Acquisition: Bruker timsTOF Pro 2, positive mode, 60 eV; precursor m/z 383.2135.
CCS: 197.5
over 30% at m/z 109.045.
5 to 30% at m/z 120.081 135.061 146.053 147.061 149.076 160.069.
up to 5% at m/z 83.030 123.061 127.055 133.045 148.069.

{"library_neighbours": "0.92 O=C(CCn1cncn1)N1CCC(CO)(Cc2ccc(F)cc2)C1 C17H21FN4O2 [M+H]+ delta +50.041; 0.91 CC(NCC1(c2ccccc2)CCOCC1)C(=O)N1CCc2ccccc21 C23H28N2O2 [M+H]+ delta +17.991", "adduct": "[M+H]+", "neutral_mass": "382.2057", "formula": "C23H27FN2O2", "precursor_ion": "C23H28FN2O2+", "fragments": "149.076 C10H10F+, 147.061 C10H8F+, 146.053 C10H7F+, 135.061 C9H8F+, 109.045 C7H6F+", "diagnostic_ions": "109.045 = fluorobenzyl", "smiles": "CC(NCC1(c2ccc(F)cc2)CCOCC1)C(=O)N1CCc2ccccc21"}
